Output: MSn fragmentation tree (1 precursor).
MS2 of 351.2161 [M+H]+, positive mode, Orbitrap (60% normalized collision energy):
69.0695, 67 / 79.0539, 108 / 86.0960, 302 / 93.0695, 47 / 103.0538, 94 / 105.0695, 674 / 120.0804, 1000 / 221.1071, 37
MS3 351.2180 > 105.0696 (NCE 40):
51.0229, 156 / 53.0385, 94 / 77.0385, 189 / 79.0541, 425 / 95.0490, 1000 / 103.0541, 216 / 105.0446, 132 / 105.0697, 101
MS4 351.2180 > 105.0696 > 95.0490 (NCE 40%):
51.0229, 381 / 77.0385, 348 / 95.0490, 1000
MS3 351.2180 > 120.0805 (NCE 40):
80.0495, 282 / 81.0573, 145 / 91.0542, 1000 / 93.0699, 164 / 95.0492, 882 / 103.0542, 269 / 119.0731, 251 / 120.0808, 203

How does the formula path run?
C21H27N4O+ -(C13H18N4O)-> C8H9+
C21H27N4O+ -(C13H17N3O)-> C8H10N+
FORMULA	C21H26N4O
SMILES	CC(C)(C)C(N)C(=O)NCc1cccc(Cn2cnc3ccccc32)c1
